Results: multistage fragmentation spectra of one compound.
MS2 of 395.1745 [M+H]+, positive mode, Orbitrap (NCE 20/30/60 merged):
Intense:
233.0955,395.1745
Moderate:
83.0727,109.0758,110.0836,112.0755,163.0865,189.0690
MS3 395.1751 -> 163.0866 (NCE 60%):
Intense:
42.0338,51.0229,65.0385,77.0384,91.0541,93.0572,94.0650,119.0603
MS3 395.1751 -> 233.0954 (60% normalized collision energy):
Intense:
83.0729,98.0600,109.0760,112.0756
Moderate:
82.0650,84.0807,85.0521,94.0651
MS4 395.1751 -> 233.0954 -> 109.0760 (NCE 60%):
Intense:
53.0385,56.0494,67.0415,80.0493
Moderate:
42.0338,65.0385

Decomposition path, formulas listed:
C18H27N4O4S+ -(C9H16N2O3S)-> C9H11N2O+
C18H27N4O4S+ -(C9H10N2O)-> C9H17N2O3S+ -(C3H8O3S)-> C6H9N2+
{"formula": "C18H26N4O4S", "smiles": "Cc1nn(CCNC(=O)C2CCN(S(C)(=O)=O)CC2)c(C)c1-c1ccco1"}
